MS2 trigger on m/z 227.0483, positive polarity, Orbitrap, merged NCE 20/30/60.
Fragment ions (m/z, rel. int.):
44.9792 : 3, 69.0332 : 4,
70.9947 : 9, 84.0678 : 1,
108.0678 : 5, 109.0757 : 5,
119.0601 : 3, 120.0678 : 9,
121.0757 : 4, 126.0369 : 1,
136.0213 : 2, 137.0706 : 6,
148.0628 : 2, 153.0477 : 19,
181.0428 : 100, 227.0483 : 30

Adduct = [M+H]+
Formula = C9H10N2O3S
Groups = carboxylic acid; lactam; thiazole
Smiles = O=C(O)Cc1csc(N2CCCC2=O)n1
